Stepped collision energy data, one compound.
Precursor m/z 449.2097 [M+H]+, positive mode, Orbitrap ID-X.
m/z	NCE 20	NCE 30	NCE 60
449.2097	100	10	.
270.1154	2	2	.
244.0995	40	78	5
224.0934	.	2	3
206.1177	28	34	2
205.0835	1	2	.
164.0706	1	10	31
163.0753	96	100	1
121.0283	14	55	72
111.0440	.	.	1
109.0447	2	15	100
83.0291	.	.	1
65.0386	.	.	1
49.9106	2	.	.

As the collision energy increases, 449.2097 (C24H26FN6O2+) gives way to 109.0447 (C7H6F+) as the dominant ion.
FORMULA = C24H25FN6O2
SMILES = CC(C)Oc1ccc(C(=O)NCCn2ncc3c(NCc4ccc(F)cc4)ncnc32)cc1
